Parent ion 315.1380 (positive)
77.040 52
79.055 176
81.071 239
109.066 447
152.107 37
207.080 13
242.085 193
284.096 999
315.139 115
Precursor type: [M+H]+. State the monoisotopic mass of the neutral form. 314.1300. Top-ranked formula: C14H22N2O4S. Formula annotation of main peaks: 284.096 C13H18NO4S+, 242.085 C11H16NO3S+, 109.066 C7H9O+, 81.071 C6H9+, 79.055 C6H7+. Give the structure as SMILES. N(C)C(=O)CC1CS(=O)(=O)CCN1C(=O)C#CC(C)(C)C. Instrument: Bruker timsTOF Pro 2. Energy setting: 20/40/60 eV combined. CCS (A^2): 181.1.
